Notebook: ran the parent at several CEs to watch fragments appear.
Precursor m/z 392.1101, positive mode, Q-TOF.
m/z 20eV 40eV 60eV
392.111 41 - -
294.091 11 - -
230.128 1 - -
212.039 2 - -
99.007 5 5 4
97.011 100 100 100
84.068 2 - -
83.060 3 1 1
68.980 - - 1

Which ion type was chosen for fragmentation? [M+H]+
Main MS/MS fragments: 294.091 C13H16N3O3S+, 97.011 C5H5S+
Determine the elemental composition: C18H21N3O3S2
Please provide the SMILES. O=C1NCCc2ccc(S(=O)(=O)N3CCN(Cc4cccs4)CC3)cc21
